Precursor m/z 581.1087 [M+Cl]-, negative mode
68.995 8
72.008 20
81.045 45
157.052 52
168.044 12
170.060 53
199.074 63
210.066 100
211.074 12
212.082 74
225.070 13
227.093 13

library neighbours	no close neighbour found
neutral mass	546.1394
candidate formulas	C25H22ClF3N6O3 (-0.2 ppm), C27H28ClFN2O5S (+0.3 ppm), C22H31ClF3O8P (-0.8 ppm), C29H27N2O5PS (+2.7 ppm); 340 CHNOPSFCl formulas within 5 ppm
formula	C25H22ClF3N6O3
fragments	212.082 C12H10N3O-; 81.045 C4H5N2-; 72.008 C2H2NO2-; 68.995 CF3-
rdbe	16
class	Carboxylic acids and derivatives / Amino acids, peptides, and analogues
smiles	Cc1ccn(-c2cc(Cl)ccc2C(Oc2cc(-c3ccc(CC(N)C(=O)O)cc3)nc(N)n2)C(F)(F)F)n1
name	Telotristat
instrument	Orbitrap ID-X
collision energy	NCE 60%
